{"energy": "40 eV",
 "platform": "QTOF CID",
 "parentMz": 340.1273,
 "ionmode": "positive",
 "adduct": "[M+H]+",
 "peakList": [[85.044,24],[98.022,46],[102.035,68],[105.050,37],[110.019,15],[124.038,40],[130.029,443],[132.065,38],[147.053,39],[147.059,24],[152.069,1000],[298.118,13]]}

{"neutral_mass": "339.1195", "candidate_formulas": "C16H16F3N3O2 (+1.7 ppm), C14H13N9O2 (+2.4 ppm), C10H18F5N3O4 (-5.1 ppm), C10H21ClF3N3O4 (+8.1 ppm); 64 CHNOPSFCl formulas within 10 ppm", "formula": "C16H16F3N3O2", "precursor_ion": "C16H17F3N3O2+", "groups": "amide; nitrile; benzene ring; piperidine; trifluoromethyl", "smiles": "CC(=O)N1CC(NC(=O)c2cccc(C#N)c2)CCC1C(F)(F)F", "name": "N-[1-acetyl-6-(trifluoromethyl)piperidin-3-yl]-3-cyanobenzamide"}
